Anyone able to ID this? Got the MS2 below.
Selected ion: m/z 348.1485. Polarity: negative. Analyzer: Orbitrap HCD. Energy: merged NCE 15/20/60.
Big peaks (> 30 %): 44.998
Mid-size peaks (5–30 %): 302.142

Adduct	[M+HCOO]-
Neutral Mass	303.1495
Precursor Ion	C16H19FN5O3-
Fragments	302.142 C15H17FN5O-
Neutral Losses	CH2O2 (formic acid from the adduct) to 302.142
Formula	C15H18FN5O
Rdbe	9
Groups	amide, benzene ring, aryl fluoride
Smiles	CC(NC(=O)C1CCNc2c1nnn2C)c1ccc(F)cc1
